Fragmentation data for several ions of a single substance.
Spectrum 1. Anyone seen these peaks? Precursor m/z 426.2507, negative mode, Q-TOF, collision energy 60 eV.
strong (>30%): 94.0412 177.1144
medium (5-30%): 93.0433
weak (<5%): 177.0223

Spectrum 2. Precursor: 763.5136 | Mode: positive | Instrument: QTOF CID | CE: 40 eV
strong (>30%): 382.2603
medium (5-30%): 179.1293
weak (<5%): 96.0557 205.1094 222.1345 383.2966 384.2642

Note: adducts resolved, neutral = 381.2525 from 426.2507 as [M+HCOO]-; 381.2532 from 763.5136 as [2M+H]+.
{"formula": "C22H31N5O", "fragments": "from the [2M+H]+ precursor, 382.2603 C22H32N5O+; 205.1094 C10H13N4O+; 179.1293 C9H15N4+", "smiles": "CCCC(CCc1ccccc1)NC(=O)N1CCC(Nc2cccnn2)CC1"}
